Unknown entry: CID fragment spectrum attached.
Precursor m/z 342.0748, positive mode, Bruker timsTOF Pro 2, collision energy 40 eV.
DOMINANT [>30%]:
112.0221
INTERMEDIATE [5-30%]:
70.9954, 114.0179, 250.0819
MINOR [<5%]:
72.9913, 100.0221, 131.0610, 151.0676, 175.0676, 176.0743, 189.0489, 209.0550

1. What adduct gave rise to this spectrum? [M+H]+
2. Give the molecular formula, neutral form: C14H16FN3O2S2
3. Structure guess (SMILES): c1(C)nc(CNc2ccc(F)c(N3CCCS3(=O)=O)c2)cs1
4. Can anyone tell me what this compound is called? 2-(2-fluoro-5-{[(2-methyl-1,3-thiazol-4-yl)methyl]amino}phenyl)-1lambda6,2-thiazolidine-1,1-dione
